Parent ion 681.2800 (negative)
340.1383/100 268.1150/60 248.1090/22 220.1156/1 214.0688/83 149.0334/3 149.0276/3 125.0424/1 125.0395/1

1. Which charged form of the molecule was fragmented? [2M-H]-
2. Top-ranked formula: C17H21F2NO4
3. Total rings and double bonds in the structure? 7
4. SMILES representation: O=C(O)CCN(Cc1cccc(F)c1F)C(=O)CC1CCOCC1
5. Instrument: Bruker timsTOF Pro 2
6. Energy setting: 40 eV
7. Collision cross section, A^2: 253.9
